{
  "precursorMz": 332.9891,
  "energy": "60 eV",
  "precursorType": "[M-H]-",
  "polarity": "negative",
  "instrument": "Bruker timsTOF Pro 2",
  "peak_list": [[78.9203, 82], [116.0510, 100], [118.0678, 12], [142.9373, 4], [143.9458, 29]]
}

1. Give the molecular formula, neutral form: C14H11BrN2O3
2. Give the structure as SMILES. O=C(O)C1CN(C(=O)c2cc(Br)c[nH]2)c2ccccc21
3. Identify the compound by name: 1-(4-bromo-1H-pyrrole-2-carbonyl)-2,3-dihydro-1H-indole-3-carboxylic acid
